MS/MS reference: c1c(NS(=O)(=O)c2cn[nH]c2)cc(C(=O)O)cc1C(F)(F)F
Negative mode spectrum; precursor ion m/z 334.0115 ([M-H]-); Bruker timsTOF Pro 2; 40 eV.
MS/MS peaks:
BEGIN PEAKS
#1 66.0221 / 0.042 C3H2N2-
#2 67.0304 / 0.185 C3H3N2-
#3 82.0171 / 0.114
#4 98.0037 / 0.093
#5 118.0098 / 0.548
#6 129.9847 / 0.582 C3H2N2O2S-
#7 130.9922 / 0.285 C3H3N2O2S-
#8 138.0165 / 0.603 C7H2F2N-
#9 145.0272 / 0.035 C7H4F3-
#10 146.0025 / 0.020 C3H4N3O2S-
#11 158.0229 / 1.000 C7H3F3N-
#12 159.0303 / 0.360 C7H4F3N-
#13 166.0406 / 0.021
#14 175.0250 / 0.024 C7H4F3NO-
#15 202.0124 / 0.031 C8H3F3NO2-
#16 290.0248 / 0.027
#17 334.0114 / 0.032 C11H7F3N3O4S-
END PEAKS
CCS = 165.1
